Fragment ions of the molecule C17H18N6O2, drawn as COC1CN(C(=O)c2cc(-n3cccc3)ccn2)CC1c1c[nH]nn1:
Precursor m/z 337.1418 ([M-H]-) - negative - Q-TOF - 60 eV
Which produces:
>30%: 78.036 [C5H4N-] / 94.030 [C5H4NO-] / 94.041 [C4H4N3-] / 95.049 / 104.038 [C6H4N2-] / 105.047 [C6H5N2-] / 106.040 [C5H4N3-] / 118.040 [C6H4N3-] / 123.043 / 141.045 [C9H5N2-] / 168.057 [C10H6N3-] / 210.067 [C12H8N3O-].
